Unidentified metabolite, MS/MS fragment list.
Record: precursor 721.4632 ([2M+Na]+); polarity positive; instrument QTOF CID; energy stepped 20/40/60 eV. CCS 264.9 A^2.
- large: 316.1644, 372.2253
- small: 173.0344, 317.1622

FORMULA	C19H31N3O3
SMILES	c1(OC(C)(C)C)cccc(CNC(=O)N2CCCC(COC)CC2)n1
NAME	N-{[6-(tert-butoxy)pyridin-2-yl]methyl}-4-(methoxymethyl)azepane-1-carboxamide
